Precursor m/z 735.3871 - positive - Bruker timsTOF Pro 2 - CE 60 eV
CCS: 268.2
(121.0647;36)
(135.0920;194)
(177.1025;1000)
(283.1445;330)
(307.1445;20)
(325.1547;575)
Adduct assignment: [2M+H]+
State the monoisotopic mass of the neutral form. 367.1896
Molecular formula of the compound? C21H25N3O3
What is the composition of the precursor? C42H51N6O6+
For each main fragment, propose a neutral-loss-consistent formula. 325.1547 C19H21N2O3+, 283.1445 C17H19N2O2+, 177.1025 C10H13N2O+, 135.0920 C8H11N2+, 121.0647 C8H9O+
Structure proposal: COc1cccc(CC(=O)N2CCc3ccc(NC(=O)CC(C)N)cc32)c1
